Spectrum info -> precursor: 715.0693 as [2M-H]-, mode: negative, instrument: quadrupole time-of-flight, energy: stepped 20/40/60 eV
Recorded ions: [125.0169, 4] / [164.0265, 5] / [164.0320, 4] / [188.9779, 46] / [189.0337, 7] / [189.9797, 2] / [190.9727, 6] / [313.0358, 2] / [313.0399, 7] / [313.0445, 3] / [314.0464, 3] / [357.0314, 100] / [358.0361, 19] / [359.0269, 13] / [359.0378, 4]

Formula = C14H15ClN2O5S
Fragments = 189.0337 C6H9N2O3S-; 188.9779 C7H6ClO2S-; 125.0169 C7H6Cl-
Smiles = Cc1cc(CN(C)S(=O)(=O)c2cc(Cl)cc(C(=O)O)c2C)no1
